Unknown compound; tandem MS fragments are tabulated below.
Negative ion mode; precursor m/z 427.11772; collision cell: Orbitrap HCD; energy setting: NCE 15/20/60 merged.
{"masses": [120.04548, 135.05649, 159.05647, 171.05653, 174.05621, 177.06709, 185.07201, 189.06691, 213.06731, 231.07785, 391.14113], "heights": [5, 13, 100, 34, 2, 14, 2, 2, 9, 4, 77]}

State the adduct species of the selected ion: [M+Cl]-
Calc. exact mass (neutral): 392.1485
Give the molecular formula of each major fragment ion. 391.14113 C21H19N4O4-; 177.06709 C9H9N2O2-; 171.05653 C10H7N2O-; 159.05647 C9H7N2O-; 135.05649 C7H7N2O-
Give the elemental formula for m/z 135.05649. C7H7N2O-
Which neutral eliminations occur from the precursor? ClH (hydrogen chloride) to 391.14113
Formula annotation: C21H20N4O4
Which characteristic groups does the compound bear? amide, lactam, benzene ring, pyrimidine
Tentative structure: CN1C(=O)COc2cc(NC(=O)CCCc3nc(=O)c4ccccc4[nH]3)ccc21
